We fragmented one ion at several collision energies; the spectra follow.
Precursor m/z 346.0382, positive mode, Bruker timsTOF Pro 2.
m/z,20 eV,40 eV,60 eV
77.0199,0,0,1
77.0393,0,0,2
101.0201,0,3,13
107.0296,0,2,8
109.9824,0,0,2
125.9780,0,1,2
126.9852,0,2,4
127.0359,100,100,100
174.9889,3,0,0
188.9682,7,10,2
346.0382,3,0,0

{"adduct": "[M+H]+", "formula": "C14H13F2NO3S2", "smiles": "CN(Cc1ccc(F)c(F)c1)C(=O)c1sccc1S(C)(=O)=O"}
